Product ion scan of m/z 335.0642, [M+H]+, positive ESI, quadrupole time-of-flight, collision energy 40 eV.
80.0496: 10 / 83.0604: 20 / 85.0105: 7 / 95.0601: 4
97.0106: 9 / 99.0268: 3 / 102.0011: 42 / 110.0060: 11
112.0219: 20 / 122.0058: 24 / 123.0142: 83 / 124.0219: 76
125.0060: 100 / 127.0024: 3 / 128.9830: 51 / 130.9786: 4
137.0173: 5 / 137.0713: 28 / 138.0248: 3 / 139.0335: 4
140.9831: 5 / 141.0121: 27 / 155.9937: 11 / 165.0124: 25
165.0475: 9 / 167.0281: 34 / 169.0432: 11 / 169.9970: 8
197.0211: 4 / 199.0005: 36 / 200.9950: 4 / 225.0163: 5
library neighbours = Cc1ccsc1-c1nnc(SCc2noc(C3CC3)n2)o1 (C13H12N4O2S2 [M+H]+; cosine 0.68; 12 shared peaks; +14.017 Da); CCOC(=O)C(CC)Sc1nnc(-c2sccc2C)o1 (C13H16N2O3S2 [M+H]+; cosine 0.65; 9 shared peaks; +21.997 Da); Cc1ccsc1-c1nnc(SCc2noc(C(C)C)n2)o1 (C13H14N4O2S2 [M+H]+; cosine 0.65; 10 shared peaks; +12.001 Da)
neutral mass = 334.0558
formula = C14H14N4O2S2
smiles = C1CC1c1noc(C(C)Sc2nnc(-c3sccc3C)o2)n1
